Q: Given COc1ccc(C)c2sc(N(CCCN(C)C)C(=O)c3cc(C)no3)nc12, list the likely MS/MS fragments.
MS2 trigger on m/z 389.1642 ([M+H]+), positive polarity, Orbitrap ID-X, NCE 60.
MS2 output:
{"mz_values": [82.0284, 86.0961, 58.0649, 235.0903, 110.0233, 220.0667, 54.0336, 219.0592, 207.0588, 233.0751, 84.0805, 205.0439, 234.0833, 221.0382, 192.0341, 329.0840], "intensity_values": [100, 77, 56, 49, 26, 24, 23, 19, 15, 8, 5, 5, 5, 5, 4, 3], "ion": ["C4H4NO+", "C5H12N+", "C3H8N+", "C12H15N2OS+", "C5H4NO2+", "C11H12N2OS+", "C3H4N+", "C11H11N2OS+", "C10H11N2OS+", "C12H13N2OS+", "C5H10N+", "C10H9N2OS+", "C12H14N2OS+", "C10H9N2O2S+", "", ""]}
